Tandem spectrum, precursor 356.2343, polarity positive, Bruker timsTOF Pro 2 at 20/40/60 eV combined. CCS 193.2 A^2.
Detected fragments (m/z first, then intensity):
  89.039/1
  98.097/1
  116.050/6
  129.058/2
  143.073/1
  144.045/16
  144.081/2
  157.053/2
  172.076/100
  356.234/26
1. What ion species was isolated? [M+H]+
2. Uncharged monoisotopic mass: 355.2260
3. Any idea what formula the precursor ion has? C21H30N3O2+
4. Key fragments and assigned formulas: 172.076 C11H10NO+, 144.045 C9H6NO+, 116.050 C8H6N+
5. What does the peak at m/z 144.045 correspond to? C9H6NO+
6. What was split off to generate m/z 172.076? C10H20N2O
7. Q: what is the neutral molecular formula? C21H29N3O2
8. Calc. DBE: 9
9. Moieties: amide; tertiary amine; benzene ring; indole; piperidine
10. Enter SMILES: CCn1cc(C(=O)NC2CCN(CC3CCOC3)CC2)c2ccccc21
